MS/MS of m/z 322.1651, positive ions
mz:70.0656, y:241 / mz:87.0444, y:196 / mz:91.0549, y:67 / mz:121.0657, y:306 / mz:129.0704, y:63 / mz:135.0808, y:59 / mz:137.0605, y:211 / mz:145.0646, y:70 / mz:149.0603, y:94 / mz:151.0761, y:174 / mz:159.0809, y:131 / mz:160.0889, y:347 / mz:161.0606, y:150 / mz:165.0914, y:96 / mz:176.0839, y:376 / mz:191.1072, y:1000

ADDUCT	[M+H]+
FORMULA	C17H23NO5
FRAGMENTS	191.1072 C12H15O2+; 176.0839 C11H12O2+; 160.0889 C11H12O+
SMILES	COc1ccc(C2CCCN2C(=O)C2COCCO2)c(OC)c1
INSTRUMENT	Bruker timsTOF Pro 2
COLLISION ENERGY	40 eV
CCS	170.5
